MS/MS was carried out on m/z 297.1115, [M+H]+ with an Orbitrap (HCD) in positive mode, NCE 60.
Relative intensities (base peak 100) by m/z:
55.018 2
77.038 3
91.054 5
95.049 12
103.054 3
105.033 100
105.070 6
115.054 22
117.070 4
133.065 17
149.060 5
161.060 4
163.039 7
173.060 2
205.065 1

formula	C18H16O4
smiles	O=C(CCC(=O)c1ccc2c(c1)OCCO2)c1ccccc1
name	Dalosirvat
